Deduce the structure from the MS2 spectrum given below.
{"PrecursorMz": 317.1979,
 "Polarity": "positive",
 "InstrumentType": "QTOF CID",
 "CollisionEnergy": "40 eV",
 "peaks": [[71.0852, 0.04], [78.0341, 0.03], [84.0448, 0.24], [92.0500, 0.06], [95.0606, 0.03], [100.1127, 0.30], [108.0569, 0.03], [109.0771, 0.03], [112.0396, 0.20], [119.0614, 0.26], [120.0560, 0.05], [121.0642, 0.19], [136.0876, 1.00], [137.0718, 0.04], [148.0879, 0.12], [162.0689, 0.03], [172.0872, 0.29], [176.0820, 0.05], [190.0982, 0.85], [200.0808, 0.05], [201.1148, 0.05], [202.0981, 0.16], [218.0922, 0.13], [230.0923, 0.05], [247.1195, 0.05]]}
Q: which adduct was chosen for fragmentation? [M+H]+
Monoisotopic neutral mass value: 316.1899
Report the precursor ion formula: C17H25N4O2+
Assigned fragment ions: 190.0982 C10H12N3O+; 136.0876 C7H10N3+; 100.1127 C6H14N+
Peak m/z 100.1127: C6H14N+
Loss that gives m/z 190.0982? C7H13NO
What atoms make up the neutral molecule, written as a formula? C17H24N4O2
Unsaturation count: 8
Substructure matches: amide; lactam
Compound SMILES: C1C(C(=O)Nc2nccnc2C2CC2)CC(=O)N1C(CC)CC
